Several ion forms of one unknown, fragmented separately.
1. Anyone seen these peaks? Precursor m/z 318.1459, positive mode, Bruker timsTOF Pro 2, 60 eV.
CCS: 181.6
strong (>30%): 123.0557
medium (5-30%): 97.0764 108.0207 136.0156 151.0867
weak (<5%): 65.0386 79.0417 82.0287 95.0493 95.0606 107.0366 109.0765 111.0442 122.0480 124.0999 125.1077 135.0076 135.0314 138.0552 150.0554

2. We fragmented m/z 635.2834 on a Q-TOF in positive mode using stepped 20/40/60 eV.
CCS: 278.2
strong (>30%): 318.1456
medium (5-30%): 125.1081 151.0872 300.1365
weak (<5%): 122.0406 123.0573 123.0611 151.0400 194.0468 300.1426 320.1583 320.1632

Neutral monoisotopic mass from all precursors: 317.1386 from 318.1459 as [M+H]+; 317.1381 from 635.2834 as [2M+H]+.
1. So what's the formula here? C16H19N3O4
2. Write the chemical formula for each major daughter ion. from the [M+H]+ precursor, 151.0867 C8H11N2O+; 150.0554 C8H8NO2+; 123.0557 C6H7N2O+; 97.0764 C5H9N2+; 95.0493 C6H7O+
3. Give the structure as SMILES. CCn1nc(C)c(C(=O)Nc2ccc(C(=O)O)c(OC)c2)c1C
